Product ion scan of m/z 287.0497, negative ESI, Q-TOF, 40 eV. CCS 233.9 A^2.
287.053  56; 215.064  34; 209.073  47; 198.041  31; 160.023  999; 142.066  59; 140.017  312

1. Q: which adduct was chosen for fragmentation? [M-H]-
2. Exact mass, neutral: 288.0569
3. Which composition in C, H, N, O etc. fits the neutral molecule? C14H12N2O3S
4. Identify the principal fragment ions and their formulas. 160.023 C9H6NS-
5. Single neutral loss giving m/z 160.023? C5H5NO3
6. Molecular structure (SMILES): O=C(NC1(C(=O)O)CC1)c1csc(-c2ccccc2)n1
